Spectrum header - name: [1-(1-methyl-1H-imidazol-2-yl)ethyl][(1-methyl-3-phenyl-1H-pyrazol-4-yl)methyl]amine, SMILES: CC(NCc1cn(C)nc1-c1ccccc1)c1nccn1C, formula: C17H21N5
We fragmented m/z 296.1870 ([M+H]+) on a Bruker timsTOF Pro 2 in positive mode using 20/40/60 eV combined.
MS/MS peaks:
HIGH (>30%): 171.093. MID (5-30%): 103.055,109.076,115.055,127.055,130.066,144.081. LOW (<5%): 154.066.
